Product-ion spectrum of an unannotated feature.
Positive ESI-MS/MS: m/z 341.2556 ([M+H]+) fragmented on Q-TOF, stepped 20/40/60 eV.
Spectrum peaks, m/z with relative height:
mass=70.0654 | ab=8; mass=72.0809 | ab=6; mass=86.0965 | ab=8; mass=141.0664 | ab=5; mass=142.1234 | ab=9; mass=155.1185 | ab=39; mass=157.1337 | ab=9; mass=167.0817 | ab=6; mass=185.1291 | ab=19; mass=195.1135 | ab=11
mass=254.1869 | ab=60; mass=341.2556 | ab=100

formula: C17H32N4O3
smiles: C1CCN(C(=O)NC(C)C(C)N2CCOCC2)CC(=O)N1CCC
